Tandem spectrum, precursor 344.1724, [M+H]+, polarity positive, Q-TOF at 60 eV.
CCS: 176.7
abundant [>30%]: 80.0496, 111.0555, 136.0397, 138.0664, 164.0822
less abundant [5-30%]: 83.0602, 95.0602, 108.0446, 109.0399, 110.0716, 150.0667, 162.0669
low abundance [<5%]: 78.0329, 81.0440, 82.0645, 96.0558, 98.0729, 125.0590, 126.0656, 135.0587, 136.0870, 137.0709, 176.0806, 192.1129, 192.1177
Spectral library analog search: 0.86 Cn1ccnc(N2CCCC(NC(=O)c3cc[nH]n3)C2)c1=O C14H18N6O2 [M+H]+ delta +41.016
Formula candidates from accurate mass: C12H24F3N5OS (-0.7 ppm), C17H21N5O3 (+2.0 ppm), C15H23F2N5S (+2.6 ppm), C17H24ClF2N3 (+7.1 ppm), C15H31Cl2NO3 (-8.7 ppm); 42 CHNOPSFCl formulas within 10 ppm
Predicted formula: C17H21N5O3
For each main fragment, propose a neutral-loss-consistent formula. 164.0822 C8H10N3O+; 150.0667 C7H8N3O+; 138.0664 C6H8N3O+; 136.0397 C7H6NO2+; 111.0555 C5H7N2O+; 109.0399 C5H5N2O+; 83.0602 C4H7N2+; 80.0496 C5H6N+
Assigned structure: Cc1ccnc(O)c1C(=O)NC1CCN(c2nccn(C)c2=O)CC1
Record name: 2-hydroxy-4-methyl-N-[1-(4-methyl-3-oxo-3,4-dihydropyrazin-2-yl)piperidin-4-yl]pyridine-3-carboxamide
